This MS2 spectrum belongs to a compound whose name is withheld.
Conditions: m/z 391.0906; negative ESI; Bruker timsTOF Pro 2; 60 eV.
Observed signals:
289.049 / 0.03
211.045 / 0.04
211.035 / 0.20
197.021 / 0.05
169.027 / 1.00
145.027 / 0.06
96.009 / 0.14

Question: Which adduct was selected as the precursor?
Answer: [M-H]-
Question: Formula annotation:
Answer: C19H15F3N2O4
Question: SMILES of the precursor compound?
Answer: O=C1CC(N(C(=O)c2ccc(-c3cccc(C(F)(F)F)c3)o2)C2CC2)C(=O)N1
